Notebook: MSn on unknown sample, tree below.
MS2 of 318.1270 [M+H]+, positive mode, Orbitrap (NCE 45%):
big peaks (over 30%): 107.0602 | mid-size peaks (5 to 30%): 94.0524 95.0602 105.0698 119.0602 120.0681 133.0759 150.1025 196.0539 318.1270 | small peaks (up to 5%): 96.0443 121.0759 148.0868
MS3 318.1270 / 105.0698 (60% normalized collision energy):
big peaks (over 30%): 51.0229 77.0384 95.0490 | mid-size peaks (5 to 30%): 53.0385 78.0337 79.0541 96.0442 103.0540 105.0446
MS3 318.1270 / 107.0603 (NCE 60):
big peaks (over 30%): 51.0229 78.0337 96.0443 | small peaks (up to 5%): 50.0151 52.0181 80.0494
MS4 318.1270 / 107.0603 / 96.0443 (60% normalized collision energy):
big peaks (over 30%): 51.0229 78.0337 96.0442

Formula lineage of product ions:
C16H20N3O2S+, minus C8H11N3O2S gives C8H9+
C16H20N3O2S+, minus C10H13NO2S gives C6H7N2+
{"formula": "C16H19N3O2S", "smiles": "O=S(=O)(CCc1ccccc1)NC1CN(c2ccccn2)C1", "name": "2-phenyl-N-[1-(pyridin-2-yl)azetidin-3-yl]ethane-1-sulfonamide"}
